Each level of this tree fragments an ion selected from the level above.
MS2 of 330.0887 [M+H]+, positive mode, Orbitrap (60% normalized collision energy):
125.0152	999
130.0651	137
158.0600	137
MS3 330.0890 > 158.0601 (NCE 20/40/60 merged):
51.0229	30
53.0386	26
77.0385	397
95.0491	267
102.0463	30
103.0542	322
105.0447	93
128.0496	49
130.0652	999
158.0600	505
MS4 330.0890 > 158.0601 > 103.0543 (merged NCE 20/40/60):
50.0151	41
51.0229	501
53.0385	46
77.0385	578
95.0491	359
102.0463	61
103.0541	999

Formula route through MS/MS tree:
C18H17ClNO3+ -(C8H9ClO2)-> C10H8NO+ -(C2HNO)-> C8H7+
FORMULA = C18H16ClNO3
SMILES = CC(=O)CC1(O)C(=O)N(Cc2ccccc2Cl)c2ccccc21
